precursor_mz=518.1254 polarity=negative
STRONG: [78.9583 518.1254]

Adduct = [M-H]-
Neutral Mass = 519.1344
Candidate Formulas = C32H25NO2S2 (0.0 ppm), C17H28Cl2F5N3O5 (+0.1 ppm), C26H31Cl2N3S2 (-1.9 ppm), C13H30Cl2F2N7O6P (-2.6 ppm), C23H32Cl2NO6P (-3.4 ppm); 235 CHNOPSFCl formulas within 5 ppm
Formula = C23H32Cl2NO6P
Class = Estrane steroids
Groups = phosphate; carbamate; benzene ring; steroid-type tetracycle
Name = Estramustine phosphate
Smiles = C12(C)CCC3c4ccc(OC(=O)N(CCCl)CCCl)cc4CCC3C1CCC2OP(=O)(O)O
Instrument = Orbitrap ID-X
Collision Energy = 20% (normalized)
